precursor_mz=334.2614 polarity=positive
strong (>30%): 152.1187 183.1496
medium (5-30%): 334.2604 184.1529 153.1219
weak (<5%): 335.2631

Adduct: [M+H]+
Neutral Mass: 333.2529
Candidate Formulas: C15H32FN5O2 (+0.4 ppm), C16H36N3O2P (-1.2 ppm), C17H36ClN3O (-1.7 ppm), C18H31N5O (+3.8 ppm), C18H39NS2 (+5.2 ppm); 7 CHNOPSFCl formulas within 10 ppm
Formula: C18H31N5O
Fragments: 183.1496 C10H19N2O+; 152.1187 C8H14N3+
Smiles: CCN1CCC(CCNC(=O)N2CCC(c3nccn3C)C2)CC1
Instrument: Bruker timsTOF Pro 2
Collision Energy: 20 eV
Ccs: 175.8
